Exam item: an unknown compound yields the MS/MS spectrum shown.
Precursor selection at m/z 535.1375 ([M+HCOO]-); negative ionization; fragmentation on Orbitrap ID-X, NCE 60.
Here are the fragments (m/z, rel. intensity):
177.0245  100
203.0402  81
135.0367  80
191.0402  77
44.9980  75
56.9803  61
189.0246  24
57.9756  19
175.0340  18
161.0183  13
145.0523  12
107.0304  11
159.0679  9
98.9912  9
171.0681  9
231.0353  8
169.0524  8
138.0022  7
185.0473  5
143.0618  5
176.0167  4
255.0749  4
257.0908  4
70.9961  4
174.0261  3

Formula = C25H20F2N6OS
Smiles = Cn1c(SCC(=O)N2N=C(c3ccc(F)cc3)CC2c2ccc(F)cc2)nnc1-c1ccncc1
